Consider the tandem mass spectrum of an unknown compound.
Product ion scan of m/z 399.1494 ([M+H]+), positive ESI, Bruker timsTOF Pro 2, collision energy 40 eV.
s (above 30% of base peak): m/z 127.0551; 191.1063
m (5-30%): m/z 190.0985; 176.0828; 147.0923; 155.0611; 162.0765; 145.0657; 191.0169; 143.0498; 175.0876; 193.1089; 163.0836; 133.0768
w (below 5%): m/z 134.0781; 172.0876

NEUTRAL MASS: 398.1413
FORMULA: C20H22N4O3S
SMILES: Cn1cc(C(N)=O)c(C2CCCN(S(=O)(=O)c3cccc4ccccc34)C2)n1
